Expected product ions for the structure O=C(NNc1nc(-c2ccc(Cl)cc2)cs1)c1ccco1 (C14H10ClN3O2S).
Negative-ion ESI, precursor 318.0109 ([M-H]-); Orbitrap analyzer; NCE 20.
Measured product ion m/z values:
>30%: 318.0101 [C14H9ClN3O2S-] 206.9780 [C9H4ClN2S-] 110.0242 [C5H4NO2-]
5-30%: 207.9859 189.0091 180.9751 41.9980 [CNO-]
<5%: 275.9886 249.9834 [C10H5ClN3OS-] 285.0302
